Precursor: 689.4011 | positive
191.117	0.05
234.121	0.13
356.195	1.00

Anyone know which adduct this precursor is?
[2M+Na]+
Which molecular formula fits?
C18H27N3O3
Which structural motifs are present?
amide; urea; furan
Which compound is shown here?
4-cyclopropanecarbonyl-N-[1-(2,5-dimethylfuran-3-yl)ethyl]-1,4-diazepane-1-carboxamide
Assigned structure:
Cc1cc(C(C)NC(=O)N2CCCN(C(=O)C3CC3)CC2)c(C)o1
Instrument:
Bruker timsTOF Pro 2
Energy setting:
60 eV
Collision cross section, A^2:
258.6
